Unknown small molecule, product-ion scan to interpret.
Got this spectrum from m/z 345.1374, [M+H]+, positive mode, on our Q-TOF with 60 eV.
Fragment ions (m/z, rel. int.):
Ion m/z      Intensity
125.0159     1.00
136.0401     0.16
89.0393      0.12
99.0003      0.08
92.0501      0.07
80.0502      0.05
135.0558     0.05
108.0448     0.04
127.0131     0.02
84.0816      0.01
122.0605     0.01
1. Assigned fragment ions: 136.0401 C7H6NO2+, 125.0159 C7H6Cl+, 89.0393 C7H5+
2. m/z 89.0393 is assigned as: C7H5+
3. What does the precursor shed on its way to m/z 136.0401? C12H16ClN
4. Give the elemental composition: C19H21ClN2O2
5. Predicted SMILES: [nH]1cc(C(=O)N(Cc2ccccc2Cl)C2CCCC2)c(=O)cc1C
